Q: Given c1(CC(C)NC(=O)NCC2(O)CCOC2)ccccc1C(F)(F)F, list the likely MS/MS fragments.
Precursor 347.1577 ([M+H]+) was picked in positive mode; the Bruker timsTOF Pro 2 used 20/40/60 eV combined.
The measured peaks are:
[82.066,11]|[83.050,22]|[100.076,38]|[118.087,100]|[147.061,9]|[159.042,22]|[329.148,8]|[347.159,24]
Ion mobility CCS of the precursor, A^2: 172.7
